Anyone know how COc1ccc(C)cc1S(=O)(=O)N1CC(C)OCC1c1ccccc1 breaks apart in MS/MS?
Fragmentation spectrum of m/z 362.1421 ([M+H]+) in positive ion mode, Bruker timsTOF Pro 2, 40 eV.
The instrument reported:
91.055 100 C7H7+
93.070 42 C7H9+
185.027 29 C8H9O3S+
77.039 22 C6H5+
137.060 21
109.065 10 C7H9O+
121.065 9 C8H9O+
162.104 6 C11H14O+
